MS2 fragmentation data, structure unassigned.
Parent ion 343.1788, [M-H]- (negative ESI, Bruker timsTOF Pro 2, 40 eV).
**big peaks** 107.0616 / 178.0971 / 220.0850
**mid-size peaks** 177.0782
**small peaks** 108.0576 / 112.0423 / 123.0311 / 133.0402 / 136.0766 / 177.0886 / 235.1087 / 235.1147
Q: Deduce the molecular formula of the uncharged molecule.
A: C18H24N4O3
Q: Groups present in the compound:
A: amide, lactam, pyridine
Q: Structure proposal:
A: Cc1ccnc(NC(=O)CN(C)C(=O)C2CC(=O)N(CC3CC3)C2)c1
Q: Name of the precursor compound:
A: 2-{1-[1-(cyclopropylmethyl)-5-oxopyrrolidin-3-yl]-N-methylformamido}-N-(4-methylpyridin-2-yl)acetamide
